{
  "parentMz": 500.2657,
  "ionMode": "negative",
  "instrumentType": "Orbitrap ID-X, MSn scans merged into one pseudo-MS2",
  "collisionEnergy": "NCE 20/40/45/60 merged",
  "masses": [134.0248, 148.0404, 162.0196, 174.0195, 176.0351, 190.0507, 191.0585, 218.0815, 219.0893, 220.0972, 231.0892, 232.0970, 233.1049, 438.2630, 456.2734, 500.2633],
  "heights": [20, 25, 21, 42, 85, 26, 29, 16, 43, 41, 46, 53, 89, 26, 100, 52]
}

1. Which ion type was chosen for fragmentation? [M-H]-
2. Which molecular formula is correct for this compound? C28H39NO7
3. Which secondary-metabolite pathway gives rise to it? Terpenoids; Pseudoalkaloids
4. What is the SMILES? CC(C)C(C(=O)O)N1Cc2c(cc(O)c3c2OC2(C3)C(C)CCC3C(C)(C)C(O)C(O)CC32C)C1=O
5. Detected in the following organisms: Stachybotrys chartarum
